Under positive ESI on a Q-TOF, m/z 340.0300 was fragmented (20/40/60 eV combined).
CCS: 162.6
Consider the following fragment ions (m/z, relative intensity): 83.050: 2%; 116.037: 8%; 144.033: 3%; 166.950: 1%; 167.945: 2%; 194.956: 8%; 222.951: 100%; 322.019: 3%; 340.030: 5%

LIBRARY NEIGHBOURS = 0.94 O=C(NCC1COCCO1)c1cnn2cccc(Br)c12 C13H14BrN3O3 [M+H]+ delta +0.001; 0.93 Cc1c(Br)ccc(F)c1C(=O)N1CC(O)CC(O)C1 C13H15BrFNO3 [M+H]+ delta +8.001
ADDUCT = [M+H]+
NEUTRAL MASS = 339.0219
FORMULA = C13H14BrN3O3
SMILES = O=C(NC1CCOCC1O)c1cnn2cccc(Br)c12
